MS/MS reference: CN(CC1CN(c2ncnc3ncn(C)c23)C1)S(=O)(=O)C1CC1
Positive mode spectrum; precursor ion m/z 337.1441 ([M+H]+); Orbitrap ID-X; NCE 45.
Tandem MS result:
148.043 -> I=0.073 (C5H10NO2S+), 162.077 -> I=1.000 (C7H8N5+), 173.082 -> I=0.047 (C9H9N4+), 174.077 -> I=0.116 (C8H8N5+), 174.091 -> I=0.038, 188.093 -> I=0.541 (C9H10N5+), 189.101 -> I=0.102 (C9H11N5+), 202.109 -> I=0.022 (C10H12N5+), 337.144 -> I=0.134 (C14H21N6O2S+)
